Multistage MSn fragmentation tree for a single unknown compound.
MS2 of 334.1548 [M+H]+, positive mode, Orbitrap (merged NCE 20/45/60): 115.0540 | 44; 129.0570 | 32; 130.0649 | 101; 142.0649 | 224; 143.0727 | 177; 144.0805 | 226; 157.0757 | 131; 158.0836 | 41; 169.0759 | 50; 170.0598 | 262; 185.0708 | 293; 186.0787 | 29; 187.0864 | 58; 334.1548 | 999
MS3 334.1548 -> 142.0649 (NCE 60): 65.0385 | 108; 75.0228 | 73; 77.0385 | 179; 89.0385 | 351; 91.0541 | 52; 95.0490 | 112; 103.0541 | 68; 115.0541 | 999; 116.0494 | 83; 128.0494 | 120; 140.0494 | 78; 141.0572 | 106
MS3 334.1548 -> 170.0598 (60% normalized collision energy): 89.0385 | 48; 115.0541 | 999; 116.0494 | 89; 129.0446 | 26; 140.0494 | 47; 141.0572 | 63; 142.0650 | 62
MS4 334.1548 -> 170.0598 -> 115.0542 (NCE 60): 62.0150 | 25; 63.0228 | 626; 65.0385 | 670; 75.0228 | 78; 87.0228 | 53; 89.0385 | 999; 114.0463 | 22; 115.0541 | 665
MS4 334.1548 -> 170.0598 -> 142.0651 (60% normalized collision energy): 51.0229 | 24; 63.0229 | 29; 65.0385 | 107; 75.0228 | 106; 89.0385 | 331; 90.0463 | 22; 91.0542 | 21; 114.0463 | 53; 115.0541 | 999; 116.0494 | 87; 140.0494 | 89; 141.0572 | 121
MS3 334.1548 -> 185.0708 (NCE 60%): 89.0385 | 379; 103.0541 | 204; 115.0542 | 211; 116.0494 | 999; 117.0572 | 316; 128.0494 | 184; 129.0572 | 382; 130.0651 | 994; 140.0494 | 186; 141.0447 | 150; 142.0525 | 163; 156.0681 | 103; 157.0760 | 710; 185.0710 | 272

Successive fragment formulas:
C20H20N3O2+ -(C10H12N2O2)-> C10H8N+
C20H20N3O2+ -(C9H12N2O)-> C11H8NO+ -(C2HNO)-> C9H7+
C20H20N3O2+ -(C9H12N2O)-> C11H8NO+ -(CO)-> C10H8N+
C20H20N3O2+ -(C9H11NO)-> C11H9N2O+
- Proposed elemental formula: C20H19N3O2
- Canonical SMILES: CCOc1ccccc1C=NNC(=O)c1cc2ccccc2nc1C
